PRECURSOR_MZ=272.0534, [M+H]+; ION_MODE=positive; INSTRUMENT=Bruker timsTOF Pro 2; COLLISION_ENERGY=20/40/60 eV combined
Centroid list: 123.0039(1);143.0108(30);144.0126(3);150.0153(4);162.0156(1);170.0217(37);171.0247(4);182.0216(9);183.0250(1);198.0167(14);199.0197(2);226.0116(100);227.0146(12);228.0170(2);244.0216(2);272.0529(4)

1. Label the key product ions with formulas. 226.0116 C10H3F3NO2+; 198.0167 C9H3F3NO+; 182.0216 C9H3F3N+; 170.0217 C8H3F3N+; 150.0153 C8H2F2N+
2. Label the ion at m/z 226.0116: C10H3F3NO2+
3. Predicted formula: C12H8F3NO3
4. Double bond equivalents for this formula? 8
5. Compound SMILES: O=C(OCC)c1c[nH]c2c(F)c(F)c(F)cc2c1=O
6. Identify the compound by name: ethyl 6,7,8-trifluoro-4-hydroxyquinoline-3-carboxylate
